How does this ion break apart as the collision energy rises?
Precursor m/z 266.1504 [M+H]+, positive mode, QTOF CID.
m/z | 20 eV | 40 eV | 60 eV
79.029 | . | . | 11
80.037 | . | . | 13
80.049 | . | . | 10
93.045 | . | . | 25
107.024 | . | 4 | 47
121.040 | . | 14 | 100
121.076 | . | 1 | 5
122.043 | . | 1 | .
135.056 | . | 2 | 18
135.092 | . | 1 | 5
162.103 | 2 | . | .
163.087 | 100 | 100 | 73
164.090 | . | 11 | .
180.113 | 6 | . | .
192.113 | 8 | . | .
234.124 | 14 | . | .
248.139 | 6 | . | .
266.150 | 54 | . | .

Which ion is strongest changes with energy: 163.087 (C9H11N2O+) at the low end, 121.040 (C6H5N2O+) at the high end.
{"formula": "C13H19N3O3", "smiles": "C1(C)CCn2cc(C(=O)NCCC(=O)OC)nc2C1", "name": "methyl 3-({7-methyl-5H,6H,7H,8H-imidazo[1,2-a]pyridin-2-yl}formamido)propanoate"}
